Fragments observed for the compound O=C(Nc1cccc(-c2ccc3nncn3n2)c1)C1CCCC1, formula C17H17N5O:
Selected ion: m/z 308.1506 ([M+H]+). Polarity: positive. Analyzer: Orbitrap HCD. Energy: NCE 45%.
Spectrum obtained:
[69.0694,100] = C5H9+
[308.1505,98] = C17H18N5O+
[212.0928,79] = C11H10N5+
[222.0775,35] = C12H8N5+
[97.0643,24] = C6H9O+
[290.1405,18] = C17H16N5+
[91.0538,14]
[92.0493,7] = C6H6N+
